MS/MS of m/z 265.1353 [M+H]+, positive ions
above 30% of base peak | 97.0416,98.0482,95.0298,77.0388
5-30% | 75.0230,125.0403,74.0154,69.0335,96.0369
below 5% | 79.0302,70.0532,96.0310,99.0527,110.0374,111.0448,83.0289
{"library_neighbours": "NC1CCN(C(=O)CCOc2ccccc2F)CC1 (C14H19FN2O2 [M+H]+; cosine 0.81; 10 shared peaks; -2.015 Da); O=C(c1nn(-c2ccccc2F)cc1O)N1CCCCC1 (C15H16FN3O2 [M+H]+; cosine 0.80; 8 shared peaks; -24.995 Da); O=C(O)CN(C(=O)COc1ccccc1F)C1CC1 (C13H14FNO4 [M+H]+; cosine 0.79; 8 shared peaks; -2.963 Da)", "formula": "C14H17FN2O2", "fragments": "125.0403 C7H6FO+; 98.0482 C4H6N2O+; 95.0298 C6H4F+; 77.0388 C6H5+; 75.0230 C6H3+; 74.0154 C6H2+; 70.0532 C3H6N2+", "diagnostic_ions": "77.0388 = phenyl", "smiles": "CC(C)(C)Cc1nnc(COc2ccccc2F)o1", "instrument": "Bruker timsTOF Pro 2", "collision_energy": "60 eV", "ccs": "159.8"}
